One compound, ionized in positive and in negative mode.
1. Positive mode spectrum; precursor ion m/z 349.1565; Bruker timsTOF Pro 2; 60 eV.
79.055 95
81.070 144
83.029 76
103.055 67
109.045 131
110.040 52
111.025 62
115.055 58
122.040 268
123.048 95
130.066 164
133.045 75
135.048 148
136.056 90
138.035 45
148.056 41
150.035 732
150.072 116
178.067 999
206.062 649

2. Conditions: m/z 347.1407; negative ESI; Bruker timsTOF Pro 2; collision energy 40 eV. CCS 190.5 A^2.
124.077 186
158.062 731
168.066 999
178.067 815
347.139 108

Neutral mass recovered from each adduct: 348.1492 from 349.1565 as [M+H]+, 348.1480 from 347.1407 as [M-H]-.
formula: C18H21FN2O4
fragments: from the [M-H]- precursor, 178.067 C10H9FNO-; 168.066 C8H10NO3-; 158.062 C10H8NO-; 124.077 C7H10NO-
smiles: C1(=O)CCCN1c1ccc(F)c(C(=O)NC2CCC(C(=O)O)CC2)c1
name: 4-[2-fluoro-5-(2-oxopyrrolidin-1-yl)benzamido]cyclohexane-1-carboxylic acid
